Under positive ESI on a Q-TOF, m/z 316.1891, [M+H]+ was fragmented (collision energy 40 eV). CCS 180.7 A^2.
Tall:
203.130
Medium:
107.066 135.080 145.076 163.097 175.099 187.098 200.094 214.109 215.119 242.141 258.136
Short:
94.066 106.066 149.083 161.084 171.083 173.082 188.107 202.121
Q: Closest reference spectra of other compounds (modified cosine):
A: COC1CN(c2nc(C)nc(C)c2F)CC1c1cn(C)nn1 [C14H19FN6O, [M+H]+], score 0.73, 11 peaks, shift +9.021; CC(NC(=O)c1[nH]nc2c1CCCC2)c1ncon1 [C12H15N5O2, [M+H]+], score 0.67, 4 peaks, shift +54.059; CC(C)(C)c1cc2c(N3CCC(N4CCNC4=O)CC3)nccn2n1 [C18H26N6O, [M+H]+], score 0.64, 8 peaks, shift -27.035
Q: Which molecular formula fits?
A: C15H21N7O
Q: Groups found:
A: methoxy; pyrrolidine; pyrimidine
Q: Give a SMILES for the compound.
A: COC1CN(c2cc(NC3CC3)ncn2)CC1c1cn(C)nn1
